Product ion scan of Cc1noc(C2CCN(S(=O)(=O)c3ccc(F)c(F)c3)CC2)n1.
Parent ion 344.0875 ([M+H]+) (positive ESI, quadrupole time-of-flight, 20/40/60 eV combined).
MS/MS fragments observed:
68.0498 4
80.0494 31
81.0568 12
82.0652 42
109.0525 7
113.0203 21
141.0266 4
166.0977 8
176.9815 9
344.0883 100
